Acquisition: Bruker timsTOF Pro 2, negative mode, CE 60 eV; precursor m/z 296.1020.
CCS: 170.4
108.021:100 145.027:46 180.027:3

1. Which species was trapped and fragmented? [M-H-H2O]-
2. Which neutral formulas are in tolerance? C14H16F3N3O2 (+1.2 ppm), C11H17F4N3O3 (-2.4 ppm), C13H27Cl2NOS (+2.5 ppm); 43 CHNOPSFCl formulas within 10 ppm
3. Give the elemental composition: C14H16F3N3O2
4. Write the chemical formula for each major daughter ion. 145.027 C7H4F3-, 108.021 C4H2N3O-
5. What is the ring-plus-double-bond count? 7
6. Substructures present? lactam; urea; benzene ring; piperazine; trifluoromethyl
7. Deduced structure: CCNC(=O)N1CCNC(=O)C1c1ccccc1C(F)(F)F
